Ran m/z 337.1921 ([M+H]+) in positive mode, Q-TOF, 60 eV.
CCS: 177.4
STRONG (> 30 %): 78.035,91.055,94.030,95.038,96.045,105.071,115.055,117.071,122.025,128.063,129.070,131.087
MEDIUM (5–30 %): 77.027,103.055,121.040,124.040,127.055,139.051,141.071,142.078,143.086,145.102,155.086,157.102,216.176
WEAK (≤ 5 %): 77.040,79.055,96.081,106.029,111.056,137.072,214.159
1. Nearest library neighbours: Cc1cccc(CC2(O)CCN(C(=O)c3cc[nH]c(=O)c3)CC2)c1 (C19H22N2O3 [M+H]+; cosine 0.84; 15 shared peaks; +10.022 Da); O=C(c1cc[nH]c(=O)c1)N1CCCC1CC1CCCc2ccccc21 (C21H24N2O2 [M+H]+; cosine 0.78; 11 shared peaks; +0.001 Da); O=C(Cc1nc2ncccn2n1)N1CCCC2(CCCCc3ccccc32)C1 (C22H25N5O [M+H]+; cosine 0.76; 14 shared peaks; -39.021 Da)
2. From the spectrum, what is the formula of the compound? C21H24N2O2
3. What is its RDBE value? 11
4. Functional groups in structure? amide; benzene ring; pyridine; piperidine
5. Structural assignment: O=C(c1cc[nH]c(=O)c1)N1CCCC2(CCCCc3ccccc32)C1
6. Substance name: 4-({6,7,8,9-tetrahydrospiro[benzo[7]annulene-5,3'-piperidin]-1'-yl}carbonyl)-1,2-dihydropyridin-2-one
